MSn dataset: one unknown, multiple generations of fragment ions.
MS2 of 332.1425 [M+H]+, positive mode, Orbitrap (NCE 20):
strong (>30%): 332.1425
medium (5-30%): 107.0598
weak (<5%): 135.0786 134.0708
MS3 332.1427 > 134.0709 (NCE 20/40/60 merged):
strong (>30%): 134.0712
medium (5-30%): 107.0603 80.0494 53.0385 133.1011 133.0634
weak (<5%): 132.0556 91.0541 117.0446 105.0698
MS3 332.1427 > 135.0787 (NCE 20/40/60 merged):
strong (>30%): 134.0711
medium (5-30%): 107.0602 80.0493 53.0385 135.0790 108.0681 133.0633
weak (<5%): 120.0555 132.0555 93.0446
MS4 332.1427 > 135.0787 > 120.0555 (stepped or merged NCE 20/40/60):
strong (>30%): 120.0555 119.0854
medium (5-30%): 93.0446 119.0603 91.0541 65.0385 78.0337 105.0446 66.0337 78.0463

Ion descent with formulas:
C17H22N3O2S+ -(C10H14O2S)-> C7H8N3+
C17H22N3O2S+ -(C10H13O2S)-> C7H9N3+ -(CH3)-> C6H6N3+
{"formula": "C17H21N3O2S", "smiles": "Cc1cc(C)c(C)c(S(=O)(=O)N2CCc3ncncc3C2)c1C"}
